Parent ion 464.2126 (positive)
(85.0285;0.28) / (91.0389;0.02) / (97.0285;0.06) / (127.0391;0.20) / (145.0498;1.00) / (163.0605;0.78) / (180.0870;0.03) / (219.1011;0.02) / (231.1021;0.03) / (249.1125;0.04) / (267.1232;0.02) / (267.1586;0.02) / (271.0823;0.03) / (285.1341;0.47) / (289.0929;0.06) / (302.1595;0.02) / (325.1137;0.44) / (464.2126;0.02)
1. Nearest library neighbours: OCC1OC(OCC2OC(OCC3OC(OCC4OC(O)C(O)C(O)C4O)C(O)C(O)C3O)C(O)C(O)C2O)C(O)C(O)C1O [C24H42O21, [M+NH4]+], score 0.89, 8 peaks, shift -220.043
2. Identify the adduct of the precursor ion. [M+NH4]+
3. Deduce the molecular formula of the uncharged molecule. C20H30O11
4. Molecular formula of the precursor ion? C20H34NO11+
5. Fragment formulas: 285.1341 C14H21O6+; 163.0605 C6H11O5+; 145.0498 C6H9O4+
6. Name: Phenethyl sophoroside
7. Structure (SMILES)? OCC1OC(OC2C(OCCc3ccccc3)OC(CO)C(O)C2O)C(O)C(O)C1O
8. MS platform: Orbitrap ID-X
9. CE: NCE 15%
